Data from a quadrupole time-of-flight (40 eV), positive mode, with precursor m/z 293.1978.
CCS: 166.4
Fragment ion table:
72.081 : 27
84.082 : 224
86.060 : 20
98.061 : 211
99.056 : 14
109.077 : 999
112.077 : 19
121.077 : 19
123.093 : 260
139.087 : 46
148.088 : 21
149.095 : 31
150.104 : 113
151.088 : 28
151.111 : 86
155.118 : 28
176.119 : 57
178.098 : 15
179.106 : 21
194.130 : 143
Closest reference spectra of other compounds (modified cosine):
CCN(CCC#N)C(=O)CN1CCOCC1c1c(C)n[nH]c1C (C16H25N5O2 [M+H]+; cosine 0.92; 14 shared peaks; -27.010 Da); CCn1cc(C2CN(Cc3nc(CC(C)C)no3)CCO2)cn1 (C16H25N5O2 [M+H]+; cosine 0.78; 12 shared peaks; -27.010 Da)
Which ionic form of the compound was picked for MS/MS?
[M+H]+
Formula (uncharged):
C15H24N4O2
Which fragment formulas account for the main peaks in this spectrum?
194.130 C10H16N3O+; 123.093 C7H11N2+; 109.077 C6H9N2+; 98.061 C5H8NO+; 84.082 C5H10N+
Annotated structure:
Cc1n[nH]c(C)c1C1COCCN1CC(=O)N(C)C1CC1
